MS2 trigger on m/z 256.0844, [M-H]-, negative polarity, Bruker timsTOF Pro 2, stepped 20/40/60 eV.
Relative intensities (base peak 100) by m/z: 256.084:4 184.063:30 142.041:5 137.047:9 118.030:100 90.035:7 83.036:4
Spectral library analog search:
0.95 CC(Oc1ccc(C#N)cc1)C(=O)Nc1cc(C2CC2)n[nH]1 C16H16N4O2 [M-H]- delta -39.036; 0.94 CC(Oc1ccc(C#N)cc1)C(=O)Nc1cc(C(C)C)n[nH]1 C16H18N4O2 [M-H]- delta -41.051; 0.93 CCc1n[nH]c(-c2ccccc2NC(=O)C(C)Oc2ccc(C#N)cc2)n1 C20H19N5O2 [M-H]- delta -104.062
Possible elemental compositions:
C9H20FNO2S2 (-1.1 ppm), C12H11N5O2 (+1.6 ppm), C6H17Cl2N7 (-2.2 ppm), C9H15ClF3N3 (+4.0 ppm), C8H19NO6S (-6.3 ppm); 18 CHNOPSFCl formulas within 10 ppm
State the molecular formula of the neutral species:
C12H11N5O2
Precursor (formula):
C12H10N5O2-
Which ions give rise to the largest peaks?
137.047 C5H5N4O-; 118.030 C7H4NO-; 90.035 C6H4N-; 83.036 C2H3N4-
Propose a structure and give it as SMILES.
CC(Oc1ccc(C#N)cc1)C(=O)Nc1nnc[nH]1
